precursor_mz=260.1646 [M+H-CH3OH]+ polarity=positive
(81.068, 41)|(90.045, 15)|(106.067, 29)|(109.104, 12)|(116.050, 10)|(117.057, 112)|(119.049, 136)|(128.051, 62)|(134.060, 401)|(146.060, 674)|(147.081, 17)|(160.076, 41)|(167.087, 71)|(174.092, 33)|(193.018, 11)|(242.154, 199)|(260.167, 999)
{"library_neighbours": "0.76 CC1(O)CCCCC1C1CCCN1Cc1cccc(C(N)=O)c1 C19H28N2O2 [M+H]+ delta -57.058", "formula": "C17H25NO3", "neutral_losses": "H2O (water) to 242.154", "smiles": "COCc1ccccc1C(=O)NCC1(C)CCCCC1O", "instrument": "Bruker timsTOF Pro 2", "collision_energy": "stepped 20/40/60 eV", "ccs": "160.7"}
